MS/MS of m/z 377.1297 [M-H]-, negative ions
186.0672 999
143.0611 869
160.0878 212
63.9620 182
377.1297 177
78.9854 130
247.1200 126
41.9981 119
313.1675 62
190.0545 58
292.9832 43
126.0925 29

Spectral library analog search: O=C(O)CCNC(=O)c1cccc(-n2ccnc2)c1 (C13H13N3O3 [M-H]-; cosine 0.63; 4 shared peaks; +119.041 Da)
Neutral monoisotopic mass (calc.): 378.1362
Molecular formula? C17H22N4O4S
Rings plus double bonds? 9
Substructures: sulfone; urea; benzene ring; morpholine; imidazole
Identify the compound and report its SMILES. CC(NC(=O)N1CCOC2(CCS(=O)(=O)C2)C1)c1nc2ccccc2[nH]1
Instrument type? Orbitrap ID-X
Which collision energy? merged NCE 20/30/60
